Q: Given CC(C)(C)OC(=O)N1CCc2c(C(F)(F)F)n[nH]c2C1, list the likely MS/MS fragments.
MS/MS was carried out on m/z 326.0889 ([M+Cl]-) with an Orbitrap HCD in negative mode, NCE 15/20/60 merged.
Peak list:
High, 30-100%: 188.043 [C7H5F3N3-] / 190.059 [C7H7F3N3-] / 290.112 [C12H15F3N3O2-]. Low, 0-5%: 161.033 [C6H4F3N2-] / 170.053 [C7H6F2N3-] / 326.088.
